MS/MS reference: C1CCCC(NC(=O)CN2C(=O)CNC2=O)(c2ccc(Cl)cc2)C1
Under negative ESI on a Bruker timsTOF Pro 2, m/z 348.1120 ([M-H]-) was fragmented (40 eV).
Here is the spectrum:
99.0213 146
111.0009 148
113.0360 633
153.1028 139
263.0950 297
265.1113 999
291.0898 73
348.1133 135
